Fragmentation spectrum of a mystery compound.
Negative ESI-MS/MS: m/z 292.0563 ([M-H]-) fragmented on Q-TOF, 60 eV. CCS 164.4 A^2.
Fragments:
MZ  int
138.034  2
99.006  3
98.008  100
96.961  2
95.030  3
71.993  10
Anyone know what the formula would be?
C13H12FN3O2S
What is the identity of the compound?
2-(4-fluorophenyl)-2-[(3-methyl-1,2-thiazol-4-yl)formamido]acetamide
Annotated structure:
Cc1nscc1C(=O)NC(C(N)=O)c1ccc(F)cc1
